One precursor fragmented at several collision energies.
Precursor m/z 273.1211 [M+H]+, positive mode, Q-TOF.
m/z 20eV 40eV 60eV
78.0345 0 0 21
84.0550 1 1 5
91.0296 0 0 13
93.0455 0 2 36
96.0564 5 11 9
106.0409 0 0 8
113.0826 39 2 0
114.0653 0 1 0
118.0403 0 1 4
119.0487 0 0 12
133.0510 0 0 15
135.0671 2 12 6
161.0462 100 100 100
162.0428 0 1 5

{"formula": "C11H12N8O", "smiles": "Cc1n[nH]c(CNC(=O)Nc2nc3ccccn3n2)n1"}
